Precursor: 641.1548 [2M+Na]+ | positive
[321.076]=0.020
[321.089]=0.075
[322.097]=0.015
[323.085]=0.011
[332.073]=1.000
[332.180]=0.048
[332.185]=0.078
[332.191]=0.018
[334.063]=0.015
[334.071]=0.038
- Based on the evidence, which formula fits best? C15H16FNO3S
- Which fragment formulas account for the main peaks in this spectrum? 332.073 C15H16FNNaO3S+
- MS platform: Bruker timsTOF Pro 2
- Which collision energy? 20 eV
- CCS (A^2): 247.4
